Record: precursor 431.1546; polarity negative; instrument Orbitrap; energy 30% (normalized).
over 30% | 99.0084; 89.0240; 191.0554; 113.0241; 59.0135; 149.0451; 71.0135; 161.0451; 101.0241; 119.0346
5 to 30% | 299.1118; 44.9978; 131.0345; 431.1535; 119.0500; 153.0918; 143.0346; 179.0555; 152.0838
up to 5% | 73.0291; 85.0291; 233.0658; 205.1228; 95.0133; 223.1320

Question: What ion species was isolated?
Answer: [M-H]-
Question: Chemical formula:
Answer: C19H28O11
Question: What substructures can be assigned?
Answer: phenol, alcohol, glycoside, benzene ring
Question: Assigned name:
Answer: Darendoside A
Question: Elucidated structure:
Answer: C1(O)(CO)COC(OC2C(OCCc3ccc(O)cc3)OC(CO)C(O)C2O)C1O
Question: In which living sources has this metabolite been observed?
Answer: Scutellaria orientalis, Ajuga decumbens
